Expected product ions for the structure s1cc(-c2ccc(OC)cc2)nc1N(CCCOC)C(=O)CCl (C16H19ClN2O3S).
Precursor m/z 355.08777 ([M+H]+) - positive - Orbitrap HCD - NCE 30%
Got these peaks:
45.03347, 7
73.06464, 16
90.01040, 9
219.05931, 100
246.08331, 2
247.09087, 59
263.08615, 2
278.10947, 3
279.11743, 74
287.08612, 24
319.11264, 2
323.06293, 62
355.08920, 12
